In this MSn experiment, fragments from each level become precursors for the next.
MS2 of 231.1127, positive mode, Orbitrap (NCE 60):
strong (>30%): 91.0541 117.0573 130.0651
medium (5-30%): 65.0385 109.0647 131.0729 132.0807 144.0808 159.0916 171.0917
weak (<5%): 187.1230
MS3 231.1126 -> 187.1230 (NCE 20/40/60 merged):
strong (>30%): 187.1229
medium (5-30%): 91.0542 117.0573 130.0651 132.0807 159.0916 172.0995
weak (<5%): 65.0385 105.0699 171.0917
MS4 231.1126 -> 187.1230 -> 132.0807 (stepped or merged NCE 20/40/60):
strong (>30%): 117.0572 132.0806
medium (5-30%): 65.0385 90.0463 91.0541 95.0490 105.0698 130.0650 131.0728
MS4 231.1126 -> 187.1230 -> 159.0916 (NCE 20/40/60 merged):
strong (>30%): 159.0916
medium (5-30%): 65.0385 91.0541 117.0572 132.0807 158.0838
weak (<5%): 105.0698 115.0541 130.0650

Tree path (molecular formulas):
C13H15N2O2+ -(CO2)-> C12H15N2+ -(C3H5N)-> C9H10N+
C13H15N2O2+ -(CO2)-> C12H15N2+ -(C2H4)-> C10H11N2+
Adduct	[M+H]+
Formula	C13H14N2O2
Smiles	CCc1c(C(=O)O)cnn1-c1cccc(C)c1
